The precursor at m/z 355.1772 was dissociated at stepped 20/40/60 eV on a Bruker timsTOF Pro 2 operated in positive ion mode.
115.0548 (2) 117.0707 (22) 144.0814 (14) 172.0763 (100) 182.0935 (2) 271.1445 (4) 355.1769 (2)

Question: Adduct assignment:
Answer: [M+H]+
Question: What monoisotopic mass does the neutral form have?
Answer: 354.1692
Question: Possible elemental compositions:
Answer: C11H24ClFN8O2 (+1.3 ppm), C19H22N4O3 (+2.1 ppm), C11H23F5N4O3 (+2.5 ppm), C13H23N8O2P (+5.0 ppm), C17H32Cl2O3 (-8.3 ppm); 51 CHNOPSFCl formulas within 10 ppm
Question: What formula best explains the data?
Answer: C19H22N4O3
Question: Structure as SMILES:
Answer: COC1CC(c2nnc(C)o2)N(C(=O)c2cc3c(C)c(C)ccc3[nH]2)C1
